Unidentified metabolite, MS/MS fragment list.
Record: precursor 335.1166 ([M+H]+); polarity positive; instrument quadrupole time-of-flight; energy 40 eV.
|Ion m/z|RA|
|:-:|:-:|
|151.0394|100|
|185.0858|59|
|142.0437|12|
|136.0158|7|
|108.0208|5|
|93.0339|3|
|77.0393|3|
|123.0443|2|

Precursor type [M+H]+; M(neutral) = 335.1166 - 1.0073 = 334.1093 Da.
formula_candidates=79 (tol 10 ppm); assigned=C15H18N4O3S; error=-1.9 ppm; rdbe=9
Going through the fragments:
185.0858 C7H13N4S+, loss of C8H6O3
151.0394 C8H7O3+, loss of C7H12N4S
142.0437 C5H8N3S+, loss of C10H11NO3
93.0339 C6H5O+, loss of C9H14N4O2S
77.0393 C6H5+, loss of C9H14N4O3S; phenyl
Annotation: COc1cccc(C(=O)N2CCN(c3nnc(C)s3)CC2)c1O, C15H18N4O3S
